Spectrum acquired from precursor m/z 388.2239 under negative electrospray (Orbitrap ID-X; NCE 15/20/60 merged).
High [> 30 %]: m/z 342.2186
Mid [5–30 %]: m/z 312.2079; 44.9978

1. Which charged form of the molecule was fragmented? [M+HCOO]-
2. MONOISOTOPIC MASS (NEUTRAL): 343.2260
3. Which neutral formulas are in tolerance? C10H27F2N9O2 (+0.3 ppm), C20H29N3O2 (-0.8 ppm), C15H30ClN7 (+1.7 ppm); 11 CHNOPSFCl formulas within 5 ppm
4. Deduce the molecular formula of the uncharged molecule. C20H29N3O2
5. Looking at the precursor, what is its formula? C21H30N3O4-
6. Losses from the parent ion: CH2O2 (formic acid from the adduct) to 342.2186
7. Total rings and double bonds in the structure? 8
8. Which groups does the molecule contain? amide, pyrazole
9. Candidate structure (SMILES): CN(CC12CC3CC(CC(C3)C1)C2)C(=O)c1cn[nH]c1C1CCOC1
